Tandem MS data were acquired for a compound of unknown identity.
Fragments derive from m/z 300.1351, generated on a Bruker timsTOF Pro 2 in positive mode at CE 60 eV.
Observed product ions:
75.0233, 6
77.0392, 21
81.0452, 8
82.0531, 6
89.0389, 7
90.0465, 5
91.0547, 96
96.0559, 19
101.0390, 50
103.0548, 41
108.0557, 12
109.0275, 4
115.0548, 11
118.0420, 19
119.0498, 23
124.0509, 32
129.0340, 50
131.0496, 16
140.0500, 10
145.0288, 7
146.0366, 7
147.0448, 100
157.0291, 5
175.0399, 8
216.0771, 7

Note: [M+H]+ assumed; M = 300.1351 - 1.0073 = 299.1278 Da.
With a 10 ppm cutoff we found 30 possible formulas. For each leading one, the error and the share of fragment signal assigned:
C9H17N9OS +0.5 ppm, 95%
C16H17N3O3 +2.8 ppm, 100%
C11H18ClN7O +5.6 ppm, 88%
C10H18N7O2P +6.2 ppm, 96%
C9H14FN9O2 +7.9 ppm, 99%
Formula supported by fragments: C16H17N3O3, +2.8 ppm, RDBE 10.
Candidate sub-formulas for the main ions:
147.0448 C9H7O2+, loss of C7H11N3O
129.0340 C9H5O+, loss of C7H13N3O2
124.0509 C5H6N3O+, loss of C11H12O2
119.0498 C8H7O+, loss of C8H11N3O2
103.0548 C8H7+, loss of C8H11N3O3
101.0390 C8H5+, loss of C8H13N3O3
91.0547 C7H7+, loss of C9H11N3O3; benzyl/tropylium
Formula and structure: C16H17N3O3; CCOc1cccc2c1OCC(C(=O)Nc1cnn(C)c1)=C2
